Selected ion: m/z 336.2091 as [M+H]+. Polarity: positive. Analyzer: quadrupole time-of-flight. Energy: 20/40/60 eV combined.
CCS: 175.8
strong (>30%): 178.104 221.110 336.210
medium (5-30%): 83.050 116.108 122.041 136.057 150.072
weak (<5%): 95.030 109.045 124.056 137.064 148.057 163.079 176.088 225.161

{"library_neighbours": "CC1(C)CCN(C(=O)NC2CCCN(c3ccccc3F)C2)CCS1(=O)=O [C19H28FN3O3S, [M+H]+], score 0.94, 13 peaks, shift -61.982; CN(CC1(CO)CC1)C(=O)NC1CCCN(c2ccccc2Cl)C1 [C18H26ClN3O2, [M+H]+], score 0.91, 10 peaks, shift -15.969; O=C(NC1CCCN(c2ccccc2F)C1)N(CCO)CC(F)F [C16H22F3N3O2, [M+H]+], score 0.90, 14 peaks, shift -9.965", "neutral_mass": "335.2009", "candidate_formulas": "C15H27F2N3O3 (-0.7 ppm), C16H31FNO3P (-2.2 ppm), C18H26FN3O2 (+2.7 ppm); 21 CHNOPSFCl formulas within 10 ppm", "formula": "C18H26FN3O2", "fragments": "221.110 C12H14FN2O+, 178.104 C11H13FN+, 122.041 C7H5FN+", "smiles": "c1ccc(F)c(N2CCCC(NC(=O)N(C)CC3CCOC3)C2)c1"}
